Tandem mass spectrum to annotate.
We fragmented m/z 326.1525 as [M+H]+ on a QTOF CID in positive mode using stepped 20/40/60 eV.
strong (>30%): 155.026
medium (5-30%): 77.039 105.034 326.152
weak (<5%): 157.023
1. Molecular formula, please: C17H24ClNO3
2. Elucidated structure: COc1ccc(CN2CCOCC2C2CCCC2O)cc1Cl
